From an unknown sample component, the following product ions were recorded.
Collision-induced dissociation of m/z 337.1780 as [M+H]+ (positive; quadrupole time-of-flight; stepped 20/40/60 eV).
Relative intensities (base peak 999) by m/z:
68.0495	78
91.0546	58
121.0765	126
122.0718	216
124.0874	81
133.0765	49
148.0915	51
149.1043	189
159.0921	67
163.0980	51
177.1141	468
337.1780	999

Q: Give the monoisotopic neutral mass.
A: 336.1699
Q: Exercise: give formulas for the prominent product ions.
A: 177.1141 C9H13N4+; 163.0980 C8H11N4+; 133.0765 C8H9N2+; 124.0874 C6H10N3+; 122.0718 C6H8N3+; 121.0765 C7H9N2+; 91.0546 C7H7+; 68.0495 C4H6N+
Q: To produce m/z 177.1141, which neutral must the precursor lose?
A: C9H8N2O
Q: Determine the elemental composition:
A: C18H20N6O
Q: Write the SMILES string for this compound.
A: Cc1ccc(-c2noc(CN3CCn4c(nnc4C4CC4)C3)n2)cc1
